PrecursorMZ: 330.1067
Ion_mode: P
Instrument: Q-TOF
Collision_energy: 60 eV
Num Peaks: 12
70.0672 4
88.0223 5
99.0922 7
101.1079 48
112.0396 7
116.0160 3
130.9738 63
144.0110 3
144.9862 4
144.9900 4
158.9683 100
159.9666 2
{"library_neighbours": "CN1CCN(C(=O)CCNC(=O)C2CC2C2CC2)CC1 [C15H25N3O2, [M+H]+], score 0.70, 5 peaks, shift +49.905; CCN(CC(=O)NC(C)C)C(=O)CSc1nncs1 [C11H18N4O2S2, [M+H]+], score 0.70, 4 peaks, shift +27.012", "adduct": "[M+H]+", "neutral_mass": "329.0980", "formula": "C12H19N5O2S2", "smiles": "CN1CCN(C(=O)CN(C)C(=O)CSc2nncs2)CC1"}
